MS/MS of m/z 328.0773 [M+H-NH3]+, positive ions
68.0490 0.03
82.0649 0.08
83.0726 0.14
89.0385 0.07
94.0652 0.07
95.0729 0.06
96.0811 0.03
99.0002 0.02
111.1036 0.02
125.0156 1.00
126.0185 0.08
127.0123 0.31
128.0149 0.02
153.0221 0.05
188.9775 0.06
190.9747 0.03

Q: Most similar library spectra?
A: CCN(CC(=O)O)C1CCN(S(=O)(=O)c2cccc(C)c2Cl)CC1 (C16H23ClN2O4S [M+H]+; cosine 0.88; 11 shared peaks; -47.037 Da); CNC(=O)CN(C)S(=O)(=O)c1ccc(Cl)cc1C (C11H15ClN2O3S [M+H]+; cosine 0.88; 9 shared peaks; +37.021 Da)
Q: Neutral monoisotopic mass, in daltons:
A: 344.0961
Q: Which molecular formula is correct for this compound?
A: C15H21ClN2O3S
Q: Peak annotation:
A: 125.0156 C7H6Cl+, 94.0652 C6H8N+, 89.0385 C7H5+, 83.0726 C5H9N+, 82.0649 C5H8N+
Q: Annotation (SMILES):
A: Cc1cc(Cl)ccc1S(=O)(=O)N1CCCC(CC(N)=O)CC1
Q: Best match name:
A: 2-[1-(4-chloro-2-methylbenzenesulfonyl)azepan-4-yl]acetamide
Q: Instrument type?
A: Bruker timsTOF Pro 2
Q: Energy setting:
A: 40 eV
Q: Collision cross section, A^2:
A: 168.6
